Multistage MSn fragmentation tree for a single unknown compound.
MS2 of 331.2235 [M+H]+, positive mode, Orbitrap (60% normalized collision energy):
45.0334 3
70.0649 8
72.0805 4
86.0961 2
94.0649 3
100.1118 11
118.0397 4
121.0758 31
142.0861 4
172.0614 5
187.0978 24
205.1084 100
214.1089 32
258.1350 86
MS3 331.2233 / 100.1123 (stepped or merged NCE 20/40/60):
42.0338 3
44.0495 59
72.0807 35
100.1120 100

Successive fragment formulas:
C17H27N6O+, minus C11H13N5O gives C6H14N+
Composition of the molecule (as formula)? C17H26N6O
Enter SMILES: c1(C(=O)NCCN(CC)CC)cc(N2CCCC2)n2nccc2n1
Title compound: N-[2-(DIETHYLAMINO)ETHYL]-7-(PYRROLIDIN-1-YL)PYRAZOLO[1,5-A]PYRIMIDINE-5-CARBOXAMIDE
